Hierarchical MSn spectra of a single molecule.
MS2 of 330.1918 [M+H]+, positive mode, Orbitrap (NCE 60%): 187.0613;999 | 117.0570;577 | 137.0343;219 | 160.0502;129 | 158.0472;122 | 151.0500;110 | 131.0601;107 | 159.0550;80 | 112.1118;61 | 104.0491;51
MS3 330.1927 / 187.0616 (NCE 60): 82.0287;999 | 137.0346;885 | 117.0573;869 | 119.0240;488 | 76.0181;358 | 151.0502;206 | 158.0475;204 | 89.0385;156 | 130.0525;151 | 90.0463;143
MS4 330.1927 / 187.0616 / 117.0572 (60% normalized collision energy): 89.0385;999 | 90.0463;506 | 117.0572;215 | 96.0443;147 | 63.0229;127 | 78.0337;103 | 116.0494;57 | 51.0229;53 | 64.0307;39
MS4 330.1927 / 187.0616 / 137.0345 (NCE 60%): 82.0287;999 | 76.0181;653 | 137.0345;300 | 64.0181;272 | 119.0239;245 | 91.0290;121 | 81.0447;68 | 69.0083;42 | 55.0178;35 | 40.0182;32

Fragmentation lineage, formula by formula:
C17H24N5O2+, minus C8H17NO gives C9H7N4O+, minus CN3O gives C8H7N+
Q: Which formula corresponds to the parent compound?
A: C17H23N5O2
Q: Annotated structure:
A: COCC1(C)CCN(C(=O)Nc2ccc(-n3cccn3)nc2)CC1
